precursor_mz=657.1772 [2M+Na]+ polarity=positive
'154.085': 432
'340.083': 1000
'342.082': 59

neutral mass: 317.0933
formula: C13H19NO6S
fragments: 340.083 C13H19NNaO6S+; 154.085 C6H13NNaO2+
smiles: c1(S(=O)(=O)N2CC(OC)C(OC)C2)c(O)cccc1OC
instrument: Bruker timsTOF Pro 2
collision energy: 20/40/60 eV combined
ccs: 233.3
